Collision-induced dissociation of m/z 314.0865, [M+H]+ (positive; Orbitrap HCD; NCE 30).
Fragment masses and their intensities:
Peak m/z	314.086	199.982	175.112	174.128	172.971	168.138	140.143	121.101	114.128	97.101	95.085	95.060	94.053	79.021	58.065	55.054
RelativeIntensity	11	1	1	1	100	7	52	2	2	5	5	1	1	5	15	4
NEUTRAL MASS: 313.0790
PRECURSOR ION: C13H21BrN3O+
FRAGMENTS: 172.971 C5H6BrN2+; 140.143 C9H18N+; 58.065 C3H8N+
FORMULA: C13H20BrN3O
RDBE: 5
GROUPS: amide; pyrazole; aryl bromide
SMILES: CC(C(=O)NCCC1CCCC1)n1cc(Br)cn1
